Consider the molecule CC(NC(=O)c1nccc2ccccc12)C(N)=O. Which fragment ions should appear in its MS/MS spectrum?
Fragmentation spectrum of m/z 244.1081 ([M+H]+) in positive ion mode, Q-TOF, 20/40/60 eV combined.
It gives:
s (>30%): 128.050 [C9H6N+] / 199.087 [C12H11N2O+]
m (5-30%): 101.039 / 156.044 [C10H6NO+]
w (<5%): 75.023 / 77.038 [C6H5+]
